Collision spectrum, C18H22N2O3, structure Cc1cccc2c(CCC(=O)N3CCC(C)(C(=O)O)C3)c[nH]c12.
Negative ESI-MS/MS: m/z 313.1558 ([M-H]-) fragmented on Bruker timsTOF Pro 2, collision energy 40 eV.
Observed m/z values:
strong (>30%): 128.0720 [C6H10NO2-]
medium (5-30%): 130.0669 [C9H8N-] 156.0821 [C11H10N-] 158.0978 [C11H12N-] 269.1673 [C17H21N2O-]
weak (<5%): 126.0921 [C7H12NO-] 201.1038 [C12H13N2O-]
CCS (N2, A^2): 169.0
